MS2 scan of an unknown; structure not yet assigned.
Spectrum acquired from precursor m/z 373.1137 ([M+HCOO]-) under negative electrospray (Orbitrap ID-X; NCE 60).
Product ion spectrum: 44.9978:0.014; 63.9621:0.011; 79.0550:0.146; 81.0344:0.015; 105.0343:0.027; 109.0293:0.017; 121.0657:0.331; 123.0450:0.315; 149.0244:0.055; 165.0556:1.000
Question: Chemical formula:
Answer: C15H20O8
Question: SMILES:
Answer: CC(=O)c1c(C)cc(OC2OC(CO)C(O)C(O)C2O)cc1O
